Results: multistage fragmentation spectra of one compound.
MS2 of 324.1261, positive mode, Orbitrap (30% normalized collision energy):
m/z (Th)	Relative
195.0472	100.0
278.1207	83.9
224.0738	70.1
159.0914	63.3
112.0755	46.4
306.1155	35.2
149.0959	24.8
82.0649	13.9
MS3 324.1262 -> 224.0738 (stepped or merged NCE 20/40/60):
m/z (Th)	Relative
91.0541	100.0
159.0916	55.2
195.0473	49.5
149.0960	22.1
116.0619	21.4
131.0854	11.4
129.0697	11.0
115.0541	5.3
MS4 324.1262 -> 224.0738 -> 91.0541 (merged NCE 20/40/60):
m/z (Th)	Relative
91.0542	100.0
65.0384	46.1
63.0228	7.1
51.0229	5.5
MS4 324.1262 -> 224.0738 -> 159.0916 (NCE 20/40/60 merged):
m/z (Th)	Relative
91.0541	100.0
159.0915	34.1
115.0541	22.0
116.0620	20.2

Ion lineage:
C16H22NO4S+ -(C5H8O2)-> C11H14NO2S+ -(C4H7NO2S)-> C7H7+
{"adduct": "[M+H]+", "formula": "C16H21NO4S", "smiles": "O=C(O)C1CCN(S(=O)(=O)c2ccc3c(c2)CCCC3)CC1"}
